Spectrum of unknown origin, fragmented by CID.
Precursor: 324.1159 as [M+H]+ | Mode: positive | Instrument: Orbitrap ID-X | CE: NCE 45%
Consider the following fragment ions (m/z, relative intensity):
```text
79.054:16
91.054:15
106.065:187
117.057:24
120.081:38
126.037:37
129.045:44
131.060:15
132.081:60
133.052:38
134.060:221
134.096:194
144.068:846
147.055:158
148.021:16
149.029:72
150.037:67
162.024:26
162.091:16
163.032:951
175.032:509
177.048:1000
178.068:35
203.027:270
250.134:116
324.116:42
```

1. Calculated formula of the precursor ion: C18H18N3OS+
2. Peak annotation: 203.027 C10H7N2OS+; 177.048 C9H9N2S+; 175.032 C9H7N2S+; 163.032 C8H7N2S+; 134.060 C8H8NO+
3. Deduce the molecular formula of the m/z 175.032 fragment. C9H7N2S+
4. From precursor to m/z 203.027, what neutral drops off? C8H11N
5. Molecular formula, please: C18H17N3OS
6. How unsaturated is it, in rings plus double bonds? 12
7. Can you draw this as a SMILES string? CCc1ccc(NC(=O)CSc2ncnc3ccccc23)cc1
